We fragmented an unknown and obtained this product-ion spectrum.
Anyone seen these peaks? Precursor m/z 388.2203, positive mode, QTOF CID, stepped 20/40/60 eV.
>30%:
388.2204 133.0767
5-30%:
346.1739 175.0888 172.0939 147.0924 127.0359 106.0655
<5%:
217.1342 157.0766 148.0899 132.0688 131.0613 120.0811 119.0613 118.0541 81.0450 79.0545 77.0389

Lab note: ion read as [M+H]+, so M = 388.2203 - 1.0073 = 387.2130 Da.
Accurate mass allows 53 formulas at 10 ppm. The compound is C22H27F2N3O (+2.1 ppm, 10 rings plus double bonds).
Candidate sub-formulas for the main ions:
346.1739 C19H22F2N3O+, loss of propene (C3H6)
175.0888 C10H11N2O+, loss of C12H17F2N
172.0939 C9H12F2N+, loss of C13H16N2O
127.0359 C7H5F2+, loss of C15H23N3O
106.0655 C7H8N+, loss of C15H20F2N2O
Substructure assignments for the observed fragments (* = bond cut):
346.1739 *n1nccc1C12CCC(C1)C2C(=O)N(CC)Cc1c(F)cccc1F
175.0888 *C(=O)C1C2CCC1(c1ccnn1*)C2
172.0939 *N(CC)Cc1c(F)cccc1F
127.0359 *Cc1c(F)cccc1F
Annotation: Fc1cccc(F)c1CN(CC)C(=O)C1C2CCC1(c1ccnn1C(C)C)C2, C22H27F2N3O
